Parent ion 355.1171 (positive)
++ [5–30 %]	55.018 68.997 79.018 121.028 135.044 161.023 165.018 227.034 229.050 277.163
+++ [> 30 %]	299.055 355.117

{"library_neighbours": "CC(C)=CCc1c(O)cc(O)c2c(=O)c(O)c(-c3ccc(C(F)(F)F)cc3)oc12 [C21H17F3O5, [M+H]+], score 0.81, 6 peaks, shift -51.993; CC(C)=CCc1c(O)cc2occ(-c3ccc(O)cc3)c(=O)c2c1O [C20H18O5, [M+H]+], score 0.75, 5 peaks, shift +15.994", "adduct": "[M+H]+", "formula": "C20H18O6", "fragments": "299.055 C16H11O6+, 229.050 C13H9O4+, 227.034 C13H7O4+, 161.023 C9H5O3+, 79.018 C5H3O+", "groups": "phenol, benzene ring, prenyl", "smiles": "CC(C)=CCc1c(O)cc(O)c2c(=O)c(-c3ccc(O)cc3O)coc12", "name": "2,3-Dehydrokievitone", "reported_from": "Phaseolus vulgaris, Lupinus luteus, Phaseolus lunatus, Glycyrrhiza inflata and 1 more", "instrument": "Orbitrap ID-X, MSn scans merged into one pseudo-MS2", "collision_energy": "NCE 20/40/45/60 merged"}
